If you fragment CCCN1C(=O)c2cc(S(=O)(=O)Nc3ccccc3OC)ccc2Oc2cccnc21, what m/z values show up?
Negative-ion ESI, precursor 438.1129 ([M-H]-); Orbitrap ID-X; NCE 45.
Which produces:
```
253.097	37;
317.059	74;
342.124	7;
358.119	100;
359.126	32;
422.079	4;
423.089	7;
438.113	10
```
